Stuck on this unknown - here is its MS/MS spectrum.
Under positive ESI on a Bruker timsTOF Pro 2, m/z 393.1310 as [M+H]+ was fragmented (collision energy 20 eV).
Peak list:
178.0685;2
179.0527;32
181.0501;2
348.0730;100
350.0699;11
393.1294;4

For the [M+H]+ case the neutral comes to 393.1310 - 1.0073 = 392.1237 Da.
Accurate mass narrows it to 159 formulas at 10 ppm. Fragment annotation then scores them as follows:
C19H16N6O4 +1.1 ppm, 93%
C12H22F2N2O10 -1.3 ppm, 93%
C19H24N2O3S2 +2.3 ppm, 93%
NOTE: C19H24N2O3S2 and C19H16N6O4 tie on coverage -> reporting C19H24N2O3S2 (+2.3 ppm, RDBE 9)
Going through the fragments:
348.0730 C17H18NO3S2+, loss of dimethylamine or ethylamine (C2H7N)
179.0527 C10H11OS+, loss of C9H14N2O2S
Putative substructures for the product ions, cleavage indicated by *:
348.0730 *S(=O)(=O)c1ccccc1CNC(=O)c1cc2c(s1)CCCCC2
179.0527 *C(=O)c1cc2c(s1)CCCCC2
Spectrum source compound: CN(C)S(=O)(=O)c1ccccc1CNC(=O)c1cc2c(s1)CCCCC2, C19H24N2O3S2.
